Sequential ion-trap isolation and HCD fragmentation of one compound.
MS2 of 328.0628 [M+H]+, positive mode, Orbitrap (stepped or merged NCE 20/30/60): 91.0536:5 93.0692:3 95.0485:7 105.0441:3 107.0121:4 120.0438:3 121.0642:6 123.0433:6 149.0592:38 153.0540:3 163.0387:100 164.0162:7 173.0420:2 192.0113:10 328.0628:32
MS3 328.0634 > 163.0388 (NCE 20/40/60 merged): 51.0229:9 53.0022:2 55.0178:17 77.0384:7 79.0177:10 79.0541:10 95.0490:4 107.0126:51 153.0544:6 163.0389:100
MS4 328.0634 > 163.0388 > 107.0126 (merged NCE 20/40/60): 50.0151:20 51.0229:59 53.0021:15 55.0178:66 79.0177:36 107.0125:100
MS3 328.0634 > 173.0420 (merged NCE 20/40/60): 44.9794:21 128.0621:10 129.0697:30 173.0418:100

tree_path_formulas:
C17H14NO4S+ -(C8H7NOS)-> C9H7O3+ -(C3H4O)-> C6H3O2+
Molecular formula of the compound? C17H13NO4S
Structural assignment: O=C(CSc1nc2ccccc2o1)c1ccc2c(c1)OCCO2
